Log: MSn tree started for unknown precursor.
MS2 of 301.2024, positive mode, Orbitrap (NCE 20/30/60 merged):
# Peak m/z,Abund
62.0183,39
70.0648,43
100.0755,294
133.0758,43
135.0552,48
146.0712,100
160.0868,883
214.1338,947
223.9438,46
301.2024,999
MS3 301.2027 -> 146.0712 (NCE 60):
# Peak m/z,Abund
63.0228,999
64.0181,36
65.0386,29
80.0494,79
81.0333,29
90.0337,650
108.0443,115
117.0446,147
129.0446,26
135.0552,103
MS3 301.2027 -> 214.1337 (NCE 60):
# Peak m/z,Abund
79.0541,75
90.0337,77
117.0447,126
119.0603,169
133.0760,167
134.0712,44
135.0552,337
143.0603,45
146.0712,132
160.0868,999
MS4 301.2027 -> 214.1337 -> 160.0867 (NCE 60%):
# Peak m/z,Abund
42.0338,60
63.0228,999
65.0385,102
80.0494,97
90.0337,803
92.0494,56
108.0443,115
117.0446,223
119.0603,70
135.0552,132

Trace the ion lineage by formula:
C17H25N4O+ -(C9H17NO)-> C8H8N3+
C17H25N4O+ -(C4H9NO)-> C13H16N3+ -(C4H6)-> C9H10N3+
- Precursor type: [M+H]+
- Neutral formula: C17H24N4O
- What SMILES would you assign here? c1cc(C#N)c(C)nc1N1CCCC(CN2CCOCC2)C1
